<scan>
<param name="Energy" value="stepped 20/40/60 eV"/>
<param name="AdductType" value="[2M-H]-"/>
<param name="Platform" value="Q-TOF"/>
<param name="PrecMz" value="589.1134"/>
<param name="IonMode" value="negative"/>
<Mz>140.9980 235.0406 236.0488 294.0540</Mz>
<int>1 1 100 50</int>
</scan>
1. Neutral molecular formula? C14H14ClNO4
2. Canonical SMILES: O=C(O)COc1ccc(NC(=O)C2CC=CC2)cc1Cl
3. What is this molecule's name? 2-[2-chloro-4-(cyclopent-3-ene-1-amido)phenoxy]acetic acid
